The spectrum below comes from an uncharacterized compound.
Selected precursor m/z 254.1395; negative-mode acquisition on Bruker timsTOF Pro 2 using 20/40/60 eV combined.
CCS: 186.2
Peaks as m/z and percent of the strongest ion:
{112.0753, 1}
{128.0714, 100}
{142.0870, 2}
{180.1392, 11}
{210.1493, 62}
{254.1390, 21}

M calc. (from [M-H]-): 254.1395 + 1.0073 = 255.1468 Da
Got 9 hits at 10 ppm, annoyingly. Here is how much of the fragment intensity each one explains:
C13H21NO4 -1.1 ppm, 99%
C7H22N5O3P +2.9 ppm, 65%
C9H17N7O2 +9.4 ppm, 58%
Going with C13H21NO4 here - most fragments fit it, -1.1 ppm off, RDBE 4.
Observed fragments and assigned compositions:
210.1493 C12H20NO2-, loss of carbon dioxide (CO2)
180.1392 C11H18NO-, loss of C2H2O3
128.0714 C6H10NO2-, loss of C7H10O2
The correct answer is 2-{1-[2-(oxan-2-yl)acetyl]pyrrolidin-2-yl}acetic acid, C13H21NO4, SMILES C1CCCC(CC(=O)N2CCCC2CC(=O)O)O1.
